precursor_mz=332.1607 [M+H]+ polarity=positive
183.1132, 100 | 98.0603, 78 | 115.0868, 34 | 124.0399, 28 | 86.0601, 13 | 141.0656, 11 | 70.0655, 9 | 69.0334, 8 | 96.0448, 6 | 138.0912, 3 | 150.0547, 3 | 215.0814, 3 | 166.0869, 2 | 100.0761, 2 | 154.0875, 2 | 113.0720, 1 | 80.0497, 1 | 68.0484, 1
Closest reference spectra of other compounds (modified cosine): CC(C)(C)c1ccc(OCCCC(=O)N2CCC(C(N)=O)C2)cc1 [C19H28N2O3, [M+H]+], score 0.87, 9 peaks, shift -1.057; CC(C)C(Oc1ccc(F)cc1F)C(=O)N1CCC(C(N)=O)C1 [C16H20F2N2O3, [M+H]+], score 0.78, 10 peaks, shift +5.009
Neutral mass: 331.1532
Candidate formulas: C17H21N3O4 (+0.7 ppm), C10H27ClN5O3P (-1.8 ppm), C10H18F5N7 (-2.9 ppm); 44 CHNOPSFCl formulas within 10 ppm
Neutral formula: C17H21N3O4
Precursor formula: C17H22N3O4+
Which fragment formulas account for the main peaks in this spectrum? 183.1132 C9H15N2O2+, 115.0868 C5H11N2O+, 98.0603 C5H8NO+
Output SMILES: COc1cc(C#N)ccc1OCCCC(=O)N1CCC(C(N)=O)C1
Instrument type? Bruker timsTOF Pro 2
Collision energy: 40 eV
Collision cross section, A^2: 183.6
